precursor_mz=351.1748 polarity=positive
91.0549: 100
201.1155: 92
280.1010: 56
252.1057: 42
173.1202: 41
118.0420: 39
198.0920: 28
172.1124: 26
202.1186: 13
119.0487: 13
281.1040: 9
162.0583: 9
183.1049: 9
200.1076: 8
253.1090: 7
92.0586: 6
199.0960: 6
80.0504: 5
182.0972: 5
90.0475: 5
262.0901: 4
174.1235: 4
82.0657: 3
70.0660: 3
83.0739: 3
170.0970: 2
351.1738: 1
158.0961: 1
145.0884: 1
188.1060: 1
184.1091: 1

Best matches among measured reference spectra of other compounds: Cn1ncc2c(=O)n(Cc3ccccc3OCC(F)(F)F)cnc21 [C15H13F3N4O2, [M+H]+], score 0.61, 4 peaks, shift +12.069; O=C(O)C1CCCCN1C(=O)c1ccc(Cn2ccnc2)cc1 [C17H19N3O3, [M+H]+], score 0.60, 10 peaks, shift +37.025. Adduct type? [M+H]+. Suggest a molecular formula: C18H26N2O3S. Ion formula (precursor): C18H27N2O3S+. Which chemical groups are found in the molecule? amide, sulfone, tertiary amine, benzene ring, piperidine, pyrrolidine. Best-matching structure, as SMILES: CS(=O)(=O)C1CCCN(C(=O)c2ccc(CN3CCCC3)cc2)C1. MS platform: Bruker timsTOF Pro 2. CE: 40 eV. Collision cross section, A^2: 178.3.
